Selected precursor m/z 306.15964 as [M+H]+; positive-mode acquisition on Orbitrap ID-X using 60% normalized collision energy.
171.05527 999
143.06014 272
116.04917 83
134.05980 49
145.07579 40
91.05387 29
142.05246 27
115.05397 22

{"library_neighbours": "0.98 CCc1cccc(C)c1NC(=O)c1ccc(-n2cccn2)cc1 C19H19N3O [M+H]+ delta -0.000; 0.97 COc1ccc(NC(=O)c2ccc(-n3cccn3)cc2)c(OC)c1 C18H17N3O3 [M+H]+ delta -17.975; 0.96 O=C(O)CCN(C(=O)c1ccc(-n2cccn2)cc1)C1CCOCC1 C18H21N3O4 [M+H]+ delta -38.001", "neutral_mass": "305.1528", "candidate_formulas": "C9H17F2N9O (-0.2 ppm), C11H23N5O3S (+0.7 ppm), C19H19N3O (-1.5 ppm); 9 CHNOPSFCl formulas within 5 ppm", "formula": "C19H19N3O", "fragments": "171.05527 C10H7N2O+; 145.07579 C9H9N2+; 143.06014 C9H7N2+; 116.04917 C8H6N+", "groups": "amide; benzene ring; pyrazole", "smiles": "CC(C)c1cccc(NC(=O)c2ccc(-n3cccn3)cc2)c1"}
